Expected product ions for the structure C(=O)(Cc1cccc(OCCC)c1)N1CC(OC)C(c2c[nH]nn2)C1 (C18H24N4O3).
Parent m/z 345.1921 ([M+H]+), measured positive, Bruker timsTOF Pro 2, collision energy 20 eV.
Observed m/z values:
High [over 30%]: m/z 345.193	169.109
Mid [5 to 30%]: m/z 109.077	149.097	112.076	124.076	137.083
Low [up to 5%]: m/z 285.161	80.050	317.188	92.050
Ion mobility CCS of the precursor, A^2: 189.2
